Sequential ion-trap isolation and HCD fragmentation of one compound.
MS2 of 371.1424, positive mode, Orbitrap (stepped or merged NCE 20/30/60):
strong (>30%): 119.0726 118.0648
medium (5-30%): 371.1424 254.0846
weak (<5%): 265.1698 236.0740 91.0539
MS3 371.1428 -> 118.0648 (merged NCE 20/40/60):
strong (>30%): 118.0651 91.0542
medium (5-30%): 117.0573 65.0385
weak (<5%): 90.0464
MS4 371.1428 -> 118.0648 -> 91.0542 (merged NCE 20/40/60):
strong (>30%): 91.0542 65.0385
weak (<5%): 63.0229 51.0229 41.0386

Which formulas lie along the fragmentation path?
C20H23N2O3S+ -(C12H15NO3S)-> C8H8N+ -(CHN)-> C7H7+
1. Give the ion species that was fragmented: [M+H]+
2. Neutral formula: C20H22N2O3S
3. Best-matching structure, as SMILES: c1cccc2c1CCN2S(=O)(=O)c1ccc2c(c1)CCN(C(C)=O)CC2
4. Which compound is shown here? 1-[7-(2,3-dihydro-1H-indole-1-sulfonyl)-2,3,4,5-tetrahydro-1H-3-benzazepin-3-yl]ethan-1-one
